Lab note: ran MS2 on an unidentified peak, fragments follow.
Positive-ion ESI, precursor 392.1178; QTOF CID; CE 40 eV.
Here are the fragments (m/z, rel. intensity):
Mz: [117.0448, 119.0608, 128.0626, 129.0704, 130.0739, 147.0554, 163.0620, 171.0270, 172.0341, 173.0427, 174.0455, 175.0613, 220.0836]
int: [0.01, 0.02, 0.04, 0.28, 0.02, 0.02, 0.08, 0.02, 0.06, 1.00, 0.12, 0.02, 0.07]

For [M+H]+ the neutral molecule weighs 392.1178 - 1.0073 = 391.1105.
Filtering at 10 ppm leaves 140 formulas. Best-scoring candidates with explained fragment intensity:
C14H16F3N5O5 +0.4 ppm, 100%
C20H17N5O2S +0.6 ppm, 100%
C15H20F2N3O5P -0.9 ppm, 100%
C18H19FN3O4P +2.1 ppm, 100%
C17H18FN5O3S -2.3 ppm, 100%
Equal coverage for C20H17N5O2S and C14H16F3N5O5 in the MS/MS; the formula we report is C20H17N5O2S (+0.6 ppm, RDBE 15).
How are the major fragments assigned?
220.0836 C9H10N5O2+, loss of C11H8S
173.0427 C11H9S+, loss of C9H9N5O2
172.0341 C11H8S+, loss of C9H10N5O2
163.0620 C7H7N4O+, loss of C13H11NOS
Structural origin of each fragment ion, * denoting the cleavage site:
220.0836 *NC(=O)COc1ccc(-n2cnnn2)cc1
173.0427 *C(c1ccccc1)c1cccs1
172.0341 *C(c1ccccc1)c1cccs1
163.0620 *Oc1ccc(-n2cnnn2)cc1
Result: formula C20H17N5O2S, SMILES O=C(COc1ccc(-n2cnnn2)cc1)NC(c1ccccc1)c1cccs1
